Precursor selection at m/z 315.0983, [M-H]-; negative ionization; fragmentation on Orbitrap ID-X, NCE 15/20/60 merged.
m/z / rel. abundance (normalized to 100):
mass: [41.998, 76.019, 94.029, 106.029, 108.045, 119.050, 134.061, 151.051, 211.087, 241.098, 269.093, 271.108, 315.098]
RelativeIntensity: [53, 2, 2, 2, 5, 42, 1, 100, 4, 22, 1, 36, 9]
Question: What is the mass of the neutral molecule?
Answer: 316.1059
Question: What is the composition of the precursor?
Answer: C16H15N2O5-
Question: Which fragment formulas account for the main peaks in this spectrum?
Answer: 271.108 C15H15N2O3-; 241.098 C14H13N2O2-; 151.051 C7H7N2O2-; 119.050 C8H7O-; 41.998 CNO-
Question: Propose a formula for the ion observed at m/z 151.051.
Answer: C7H7N2O2-
Question: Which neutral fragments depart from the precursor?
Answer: CO2 (carbon dioxide) to 271.108
Question: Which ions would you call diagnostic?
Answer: 41.998 = cyanate
Question: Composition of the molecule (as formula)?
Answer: C16H16N2O5
Question: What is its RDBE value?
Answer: 10
Question: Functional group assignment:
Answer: carboxylic acid; amide; methoxy; benzene ring; pyridine
Question: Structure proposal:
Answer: COc1ccc(C(=O)NCc2ccc(OC)c(C(=O)O)c2)cn1
